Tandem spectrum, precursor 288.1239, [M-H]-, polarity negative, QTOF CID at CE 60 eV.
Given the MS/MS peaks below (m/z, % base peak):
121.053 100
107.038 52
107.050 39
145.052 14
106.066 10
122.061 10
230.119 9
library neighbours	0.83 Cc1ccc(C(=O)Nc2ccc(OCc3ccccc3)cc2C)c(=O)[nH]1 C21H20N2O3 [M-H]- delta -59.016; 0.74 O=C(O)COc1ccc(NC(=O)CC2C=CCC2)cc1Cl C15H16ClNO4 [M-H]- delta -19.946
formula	C16H19NO4
fragments	230.119 C14H16NO2-; 122.061 C7H8NO-; 107.050 C7H7O-; 107.038 C6H5NO-; 106.066 C7H8N-
groups	carboxylic acid; amide; benzene ring
smiles	Cc1cc(OCC(=O)O)ccc1NC(=O)CC1C=CCC1
